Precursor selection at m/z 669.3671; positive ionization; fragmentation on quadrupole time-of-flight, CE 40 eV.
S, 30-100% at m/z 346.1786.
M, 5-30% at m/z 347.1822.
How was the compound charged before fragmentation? [2M+Na]+
Formula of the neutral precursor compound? C21H25NO2
Determine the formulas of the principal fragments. 346.1786 C21H25NNaO2+
